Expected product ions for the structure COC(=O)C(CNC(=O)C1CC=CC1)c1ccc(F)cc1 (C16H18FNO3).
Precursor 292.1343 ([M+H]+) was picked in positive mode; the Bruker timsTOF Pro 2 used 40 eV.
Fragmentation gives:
67.055 : 522 "C5H7+"
95.050 : 103 "C6H7O+"
109.045 : 76 "C7H6F+"
118.065 : 150 "C8H8N+"
121.045 : 352 "C8H6F+"
138.072 : 999 "C8H9FN+"
139.056 : 362 "C8H8FO+"
166.067 : 133 "C9H9FNO+"
